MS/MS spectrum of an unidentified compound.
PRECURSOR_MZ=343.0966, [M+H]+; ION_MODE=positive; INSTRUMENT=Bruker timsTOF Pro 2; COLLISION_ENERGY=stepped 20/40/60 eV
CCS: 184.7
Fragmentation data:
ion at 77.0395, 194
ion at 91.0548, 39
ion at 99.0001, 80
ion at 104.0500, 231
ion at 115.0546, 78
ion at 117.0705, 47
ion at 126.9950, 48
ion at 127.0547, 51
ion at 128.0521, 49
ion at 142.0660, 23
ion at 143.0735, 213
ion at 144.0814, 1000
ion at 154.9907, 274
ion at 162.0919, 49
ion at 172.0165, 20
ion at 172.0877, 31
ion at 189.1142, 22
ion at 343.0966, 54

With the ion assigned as [M+H]+, the free molecule has mass 343.0966 - 1.0073 = 342.0893.
A 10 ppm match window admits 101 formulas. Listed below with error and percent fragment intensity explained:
C13H16FN4O4P 0.0 ppm, 100%
C12H12F2N6O4 +1.5 ppm, 100%
C17H15ClN4O2 +2.8 ppm, 98%
Same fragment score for C17H15ClN4O2 and C12H12F2N6O4; reported formula C17H15ClN4O2 (error +2.8 ppm, RDBE 12).
Annotated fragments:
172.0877 C10H10N3+, loss of C7H6ClNO2
154.9907 C7H4ClO2+, loss of C10H12N4
126.9950 C6H4ClO+, loss of C11H12N4O
99.0001 C5H4Cl+, loss of C12H12N4O2
77.0395 C6H5+, loss of C11H11ClN4O2; phenyl
Identified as c1cccc(-n2cc(C(C)NC(=O)c3ccc(O)c(Cl)c3)nn2)c1 (molecular formula C17H15ClN4O2).
